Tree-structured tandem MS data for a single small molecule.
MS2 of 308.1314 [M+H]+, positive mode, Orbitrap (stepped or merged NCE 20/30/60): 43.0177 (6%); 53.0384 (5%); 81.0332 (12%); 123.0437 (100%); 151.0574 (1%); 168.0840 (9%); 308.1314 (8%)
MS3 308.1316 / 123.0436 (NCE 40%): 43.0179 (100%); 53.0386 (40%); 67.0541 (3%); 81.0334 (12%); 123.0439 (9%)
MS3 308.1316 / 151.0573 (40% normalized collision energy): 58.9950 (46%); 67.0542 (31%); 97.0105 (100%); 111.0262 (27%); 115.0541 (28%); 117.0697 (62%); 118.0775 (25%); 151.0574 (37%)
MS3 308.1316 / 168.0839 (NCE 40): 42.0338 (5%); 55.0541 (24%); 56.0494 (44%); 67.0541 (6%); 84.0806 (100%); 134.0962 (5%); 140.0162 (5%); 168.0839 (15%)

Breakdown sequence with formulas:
C16H22NO3S+, minus C9H15NOS gives C7H7O2+
C16H22NO3S+, minus C7H11NO3 gives C9H11S+
C16H22NO3S+, minus C7H8O3 gives C9H14NS+
{"formula": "C16H21NO3S", "smiles": "Cc1cc(C(=O)NCCC(CCO)c2cccs2)c(C)o1"}
